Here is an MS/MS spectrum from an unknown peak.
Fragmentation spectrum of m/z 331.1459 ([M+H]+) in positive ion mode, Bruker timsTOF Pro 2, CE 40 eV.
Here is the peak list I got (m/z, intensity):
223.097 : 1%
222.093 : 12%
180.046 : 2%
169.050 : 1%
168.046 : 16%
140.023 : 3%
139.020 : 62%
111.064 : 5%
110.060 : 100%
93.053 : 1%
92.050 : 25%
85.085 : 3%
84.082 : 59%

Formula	C18H19FN2O3
Smiles	C1CN(C(=O)c2c(O)cccc2F)CCC1Oc1cccc(C)n1
